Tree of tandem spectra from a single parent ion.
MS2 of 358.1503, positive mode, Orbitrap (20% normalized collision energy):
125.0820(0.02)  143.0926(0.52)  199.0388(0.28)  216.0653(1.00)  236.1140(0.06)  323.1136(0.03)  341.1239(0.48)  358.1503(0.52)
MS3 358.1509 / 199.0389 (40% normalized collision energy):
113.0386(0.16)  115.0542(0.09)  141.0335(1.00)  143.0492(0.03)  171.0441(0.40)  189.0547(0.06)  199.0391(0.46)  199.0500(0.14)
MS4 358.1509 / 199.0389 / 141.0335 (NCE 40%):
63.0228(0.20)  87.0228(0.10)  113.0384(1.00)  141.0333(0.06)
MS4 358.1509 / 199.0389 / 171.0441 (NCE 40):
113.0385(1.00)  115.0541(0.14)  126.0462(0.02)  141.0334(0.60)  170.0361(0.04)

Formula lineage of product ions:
C17H20N5O4+, minus C5H13N5O gives C12H7O3+, minus C2H2O2 gives C10H5O+
C17H20N5O4+, minus C5H13N5O gives C12H7O3+, minus CO gives C11H7O2+
1. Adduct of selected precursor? [M+H]+
2. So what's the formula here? C17H19N5O4
3. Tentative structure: O1COc2ccc(C3C(C(N)=O)=C(C)Nc4nc(CCCO)nn43)cc21
